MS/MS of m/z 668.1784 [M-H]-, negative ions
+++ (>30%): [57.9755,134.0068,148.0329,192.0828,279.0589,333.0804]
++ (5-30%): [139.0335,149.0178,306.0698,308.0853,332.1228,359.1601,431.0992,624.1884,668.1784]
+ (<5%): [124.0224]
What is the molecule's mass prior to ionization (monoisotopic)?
669.1880
Identify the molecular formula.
C35H32FN5O4S2
Q: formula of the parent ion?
C35H31FN5O4S2-
Main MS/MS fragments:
192.0828 C11H11FNO-, 148.0329 C9H5FO-, 134.0068 C7H4NS-
Loss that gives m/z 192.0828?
C24H20N4O3S2
Class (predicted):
Organoheterocyclic compounds / Tetrahydroisoquinolines
Can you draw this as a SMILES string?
CN(C)CC#Cc1ccc(OCCCc2sc(N3CCc4cccc(C(=O)Nc5nc6ccccc6s5)c4C3)nc2C(=O)O)c(F)c1
Instrument:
Orbitrap ID-X, MSn scans merged into one pseudo-MS2
Collision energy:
stepped or merged NCE 20/30/40/60
